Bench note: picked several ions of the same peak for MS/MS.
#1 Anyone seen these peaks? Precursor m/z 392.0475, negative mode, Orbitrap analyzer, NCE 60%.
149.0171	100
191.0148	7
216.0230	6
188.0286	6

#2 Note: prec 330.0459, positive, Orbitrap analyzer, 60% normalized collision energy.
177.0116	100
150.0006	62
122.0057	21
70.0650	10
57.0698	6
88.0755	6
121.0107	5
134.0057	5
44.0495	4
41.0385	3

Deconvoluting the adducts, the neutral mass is 347.0493 from 392.0475 as [M+HCOO]-, 347.0492 from 330.0459 as [M+H-H2O]+.
Which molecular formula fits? C16H14ClN3O2S
Annotated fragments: from the [M+H-H2O]+ precursor, 177.0116 C8H5N2OS+, 134.0057 C7H4NS+, 44.0495 C2H6N+
Annotation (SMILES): O=C(NCC(O)c1cccc(Cl)c1)c1cn[nH]c1-c1ccsc1
